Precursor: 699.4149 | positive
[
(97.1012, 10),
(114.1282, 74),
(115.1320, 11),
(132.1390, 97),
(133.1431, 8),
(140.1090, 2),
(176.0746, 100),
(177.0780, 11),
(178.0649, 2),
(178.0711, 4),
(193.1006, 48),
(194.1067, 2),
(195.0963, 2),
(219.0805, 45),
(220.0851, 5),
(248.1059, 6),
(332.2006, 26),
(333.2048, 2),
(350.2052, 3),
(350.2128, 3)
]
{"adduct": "[2M+H]+", "formula": "C15H31N3O4S", "precursor_ion": "C30H63N6O8S2+", "groups": "alcohol, sulfonamide, urea, piperidine", "smiles": "CCC(CC)C(O)CNC(=O)NCC1CCN(S(C)(=O)=O)CC1", "name": "3-(3-ethyl-2-hydroxypentyl)-1-[(1-methanesulfonylpiperidin-4-yl)methyl]urea", "instrument": "Bruker timsTOF Pro 2", "collision_energy": "60 eV", "ccs": "248.1"}
